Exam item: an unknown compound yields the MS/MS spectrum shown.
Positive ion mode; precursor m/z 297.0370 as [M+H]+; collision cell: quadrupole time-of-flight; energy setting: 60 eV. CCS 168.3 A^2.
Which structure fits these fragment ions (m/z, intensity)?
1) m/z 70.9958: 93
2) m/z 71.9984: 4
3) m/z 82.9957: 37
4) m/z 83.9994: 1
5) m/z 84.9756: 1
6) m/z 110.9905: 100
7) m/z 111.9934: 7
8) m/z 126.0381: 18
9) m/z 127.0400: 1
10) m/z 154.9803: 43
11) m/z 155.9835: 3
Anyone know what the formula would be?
C12H12N2O3S2
SMILES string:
CCc1nc(CNC(=O)c2ccc(C(=O)O)s2)cs1
